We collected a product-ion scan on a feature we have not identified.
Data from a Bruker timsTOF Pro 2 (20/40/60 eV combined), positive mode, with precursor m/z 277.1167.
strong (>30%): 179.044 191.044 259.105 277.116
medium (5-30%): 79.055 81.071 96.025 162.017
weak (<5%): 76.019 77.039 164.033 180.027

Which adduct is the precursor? [M+H]+. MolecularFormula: C12H15F3N2O2. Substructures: alcohol; aniline nitrogen; pyridine; trifluoromethyl. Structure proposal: FC(F)(F)Oc1ccc(NCC2CCC(O)C2)nc1.
